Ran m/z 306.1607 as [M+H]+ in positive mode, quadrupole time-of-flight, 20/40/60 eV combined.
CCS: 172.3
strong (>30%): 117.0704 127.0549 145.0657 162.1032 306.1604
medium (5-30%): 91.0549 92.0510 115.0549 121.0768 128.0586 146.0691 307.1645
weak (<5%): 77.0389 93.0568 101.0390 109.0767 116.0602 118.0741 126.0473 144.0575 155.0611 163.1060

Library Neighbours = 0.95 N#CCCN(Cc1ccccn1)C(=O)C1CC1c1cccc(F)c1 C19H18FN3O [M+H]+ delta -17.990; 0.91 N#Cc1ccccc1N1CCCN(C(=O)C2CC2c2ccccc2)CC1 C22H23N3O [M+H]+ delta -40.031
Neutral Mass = 305.1528
Candidate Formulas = C11H21ClFN7 (+1.1 ppm), C19H19N3O (+2.0 ppm), C11H23F4N3S (-4.8 ppm), C12H16FN9 (+7.1 ppm); 23 CHNOPSFCl formulas within 10 ppm
Formula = C19H19N3O
Precursor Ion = C19H20N3O+
Fragments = 162.1032 C9H12N3+; 145.0657 C10H9O+; 127.0549 C10H7+; 117.0704 C9H9+; 115.0549 C9H7+
Smiles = N#CCCN(Cc1ccccn1)C(=O)C1CC1c1ccccc1
